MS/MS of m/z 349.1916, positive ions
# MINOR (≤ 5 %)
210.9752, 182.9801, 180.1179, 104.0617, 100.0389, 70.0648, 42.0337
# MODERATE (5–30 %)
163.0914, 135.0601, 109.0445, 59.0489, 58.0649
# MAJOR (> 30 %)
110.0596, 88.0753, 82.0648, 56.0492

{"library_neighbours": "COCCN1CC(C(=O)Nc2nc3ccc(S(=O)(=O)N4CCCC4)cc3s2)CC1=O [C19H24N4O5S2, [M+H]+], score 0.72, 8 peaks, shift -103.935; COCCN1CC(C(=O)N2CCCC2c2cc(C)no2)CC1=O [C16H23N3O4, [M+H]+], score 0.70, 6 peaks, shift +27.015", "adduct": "[M+H]+", "neutral_mass": "348.1849", "formula": "C19H25FN2O3", "diagnostic_ions": "109.0445 = fluorobenzyl", "smiles": "COCCN1CC(C(=O)N2CCCC2Cc2cccc(F)c2)CC1=O", "instrument": "Orbitrap ID-X", "collision_energy": "NCE 60"}
